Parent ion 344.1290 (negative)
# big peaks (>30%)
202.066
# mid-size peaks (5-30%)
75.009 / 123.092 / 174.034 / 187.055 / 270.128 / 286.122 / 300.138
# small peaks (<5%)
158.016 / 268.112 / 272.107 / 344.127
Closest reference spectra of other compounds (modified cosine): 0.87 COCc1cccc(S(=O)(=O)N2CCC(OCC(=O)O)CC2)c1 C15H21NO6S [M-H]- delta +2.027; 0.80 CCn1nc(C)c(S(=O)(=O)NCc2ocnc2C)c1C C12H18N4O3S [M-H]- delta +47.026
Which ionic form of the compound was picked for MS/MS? [M-H]-
From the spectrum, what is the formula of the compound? C14H23N3O5S
Structural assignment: CCn1nc(C)c(S(=O)(=O)N2CCC(OCC(=O)O)CC2)c1C
Instrument: Bruker timsTOF Pro 2
CE: 40 eV
CCS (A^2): 185.7
